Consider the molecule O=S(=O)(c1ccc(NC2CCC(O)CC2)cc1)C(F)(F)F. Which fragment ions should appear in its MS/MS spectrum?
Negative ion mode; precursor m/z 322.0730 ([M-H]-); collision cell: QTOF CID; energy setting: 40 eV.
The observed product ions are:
117.0586 26
131.0746 58
147.0692 82
182.0284 39
189.1159 73
195.0359 48
205.1109 100
253.0786 30
CCS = 169.6
